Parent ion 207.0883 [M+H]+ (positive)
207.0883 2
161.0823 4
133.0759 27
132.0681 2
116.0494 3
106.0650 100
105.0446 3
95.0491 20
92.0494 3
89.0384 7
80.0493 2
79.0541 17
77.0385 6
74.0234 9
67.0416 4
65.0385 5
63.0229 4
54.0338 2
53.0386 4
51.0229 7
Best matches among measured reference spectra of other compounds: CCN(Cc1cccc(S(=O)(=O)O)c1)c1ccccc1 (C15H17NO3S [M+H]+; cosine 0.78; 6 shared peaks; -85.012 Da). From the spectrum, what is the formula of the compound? C9H10N4O2. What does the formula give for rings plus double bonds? 7. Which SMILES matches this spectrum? [N-]=[N+]=Nc1ccc(CC(N)C(=O)O)cc1. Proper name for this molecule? 4-Azido-L-phenylalanine. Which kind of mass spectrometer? Orbitrap ID-X, MSn scans merged into one pseudo-MS2. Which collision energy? NCE 15/20/40/60 merged.
